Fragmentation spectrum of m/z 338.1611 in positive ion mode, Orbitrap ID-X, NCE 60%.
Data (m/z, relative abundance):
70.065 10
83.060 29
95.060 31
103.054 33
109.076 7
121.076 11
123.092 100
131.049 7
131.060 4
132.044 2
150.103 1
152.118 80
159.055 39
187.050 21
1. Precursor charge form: [M+H]+
2. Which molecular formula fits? C18H19N5O2
3. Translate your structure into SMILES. Cn1ccnc1C1CCN(C(=O)Cc2n[nH]c(=O)c3ccccc23)C1
